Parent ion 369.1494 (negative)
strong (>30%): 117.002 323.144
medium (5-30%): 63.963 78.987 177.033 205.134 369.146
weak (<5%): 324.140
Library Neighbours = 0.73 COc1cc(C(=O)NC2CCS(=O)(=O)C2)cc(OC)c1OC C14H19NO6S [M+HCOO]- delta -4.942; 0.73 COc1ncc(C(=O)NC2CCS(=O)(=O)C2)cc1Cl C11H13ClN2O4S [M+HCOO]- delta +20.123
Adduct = [M+HCOO]-
Candidate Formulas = C24H20O (-0.7 ppm), C16H24N2O3S (+1.3 ppm), C11H19F3N6O2 (-3.0 ppm), C14H21FN6S (-6.3 ppm), C13H28N2O3S2 (-9.1 ppm); 40 CHNOPSFCl formulas within 10 ppm
Formula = C16H24N2O3S
Rdbe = 6
Smiles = Cc1cc(C)cc(CC(C)NC(=O)NC2CCS(=O)(=O)C2)c1
Instrument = Bruker timsTOF Pro 2
Collision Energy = stepped 20/40/60 eV
Ccs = 188.1
